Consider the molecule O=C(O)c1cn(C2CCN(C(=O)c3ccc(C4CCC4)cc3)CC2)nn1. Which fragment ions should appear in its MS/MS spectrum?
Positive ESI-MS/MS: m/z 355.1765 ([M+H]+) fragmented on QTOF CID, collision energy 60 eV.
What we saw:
#m/e Height ion
77.039 0.16 C6H5+
103.054 0.57 C8H7+
105.033 0.06 C7H5O+
131.050 1.00 C9H7O+
152.008 0.02
159.081 0.05 C11H11O+
